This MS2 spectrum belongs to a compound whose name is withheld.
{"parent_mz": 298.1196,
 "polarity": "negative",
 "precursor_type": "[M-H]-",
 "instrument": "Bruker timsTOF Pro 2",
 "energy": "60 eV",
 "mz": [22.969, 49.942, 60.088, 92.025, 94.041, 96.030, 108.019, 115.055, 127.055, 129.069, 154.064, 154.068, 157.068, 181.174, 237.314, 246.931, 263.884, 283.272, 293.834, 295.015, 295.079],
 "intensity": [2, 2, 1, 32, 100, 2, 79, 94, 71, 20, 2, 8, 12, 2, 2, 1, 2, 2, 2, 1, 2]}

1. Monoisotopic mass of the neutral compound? 299.1270
2. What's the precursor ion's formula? C16H16N3O3-
3. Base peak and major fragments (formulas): 115.055 C9H7-; 108.019 C4H2N3O-; 94.041 C4H4N3-
4. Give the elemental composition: C16H17N3O3
5. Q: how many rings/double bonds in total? 10
6. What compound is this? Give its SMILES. O=C(O)Cn1cc(NC(=O)CC2CCc3ccccc32)cn1
